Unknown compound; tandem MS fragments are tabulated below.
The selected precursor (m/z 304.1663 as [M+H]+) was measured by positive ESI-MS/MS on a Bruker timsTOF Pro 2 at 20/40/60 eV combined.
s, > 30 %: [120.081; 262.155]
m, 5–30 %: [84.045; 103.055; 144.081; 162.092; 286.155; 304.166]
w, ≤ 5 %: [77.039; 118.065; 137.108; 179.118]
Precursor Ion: C16H22N3O3+
Fragments: 286.155 C16H20N3O2+; 262.155 C14H20N3O2+; 120.081 C8H10N+; 103.055 C8H7+; 84.045 C4H6NO+
Diagnostic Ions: 77.039 = phenyl
Formula: C16H21N3O3
Rdbe: 8
Groups: amide, lactam, benzene ring
Smiles: CC(=O)Nc1ccc(CCNC(=O)CC2CCC(=O)N2)cc1
Name: N-[2-(4-acetamidophenyl)ethyl]-2-(5-oxopyrrolidin-2-yl)acetamide
